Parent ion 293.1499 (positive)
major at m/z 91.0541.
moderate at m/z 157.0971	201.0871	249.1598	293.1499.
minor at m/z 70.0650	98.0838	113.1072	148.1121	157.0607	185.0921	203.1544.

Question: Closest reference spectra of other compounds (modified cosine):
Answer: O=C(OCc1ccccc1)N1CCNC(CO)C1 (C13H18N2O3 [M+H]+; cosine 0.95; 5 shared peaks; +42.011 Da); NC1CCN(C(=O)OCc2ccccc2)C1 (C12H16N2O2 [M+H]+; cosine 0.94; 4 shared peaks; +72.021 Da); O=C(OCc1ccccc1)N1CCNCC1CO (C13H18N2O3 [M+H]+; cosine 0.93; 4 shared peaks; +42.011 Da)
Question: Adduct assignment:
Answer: [M+H]+
Question: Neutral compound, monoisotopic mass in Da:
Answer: 292.1423
Question: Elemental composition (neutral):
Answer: C15H20N2O4
Question: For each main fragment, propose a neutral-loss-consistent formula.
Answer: 249.1598 C14H21N2O2+; 157.0971 C7H13N2O2+; 91.0541 C7H7+
Question: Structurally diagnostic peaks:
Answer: 91.0541 = benzyl/tropylium
Question: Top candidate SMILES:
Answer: O=C(O)CN1CCCN(C(=O)OCc2ccccc2)CC1
Question: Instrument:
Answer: Orbitrap ID-X
Question: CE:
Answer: NCE 20%
